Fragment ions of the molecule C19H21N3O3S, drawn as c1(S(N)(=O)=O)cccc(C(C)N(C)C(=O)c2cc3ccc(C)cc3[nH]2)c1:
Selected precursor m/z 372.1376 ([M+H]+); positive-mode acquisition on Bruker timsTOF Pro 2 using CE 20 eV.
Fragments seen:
- minor (below 5%): 234.1283
- moderate (5-30%): 158.0609 315.1169 372.1385
- major (above 30% of base peak): 132.0814 184.0435 189.1031
Collision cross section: 258.6
